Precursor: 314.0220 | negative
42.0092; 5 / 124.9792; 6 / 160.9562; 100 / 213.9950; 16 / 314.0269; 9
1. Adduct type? [M-H]-
2. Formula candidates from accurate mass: C10H2F5N7 (+0.3 ppm), C11H11Cl2N5O2 (+0.9 ppm), C20H4F3N (-1.0 ppm), C11H19Cl2NOS2 (+2.4 ppm), C9H6F5N3O4 (+4.5 ppm); 34 CHNOPSFCl formulas within 5 ppm
3. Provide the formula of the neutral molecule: C11H11Cl2N5O2
4. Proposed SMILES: CC(Oc1ccc(Cl)cc1Cl)C(=O)Nc1nnn(C)n1
5. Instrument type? Orbitrap ID-X
6. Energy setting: merged NCE 20/30/60
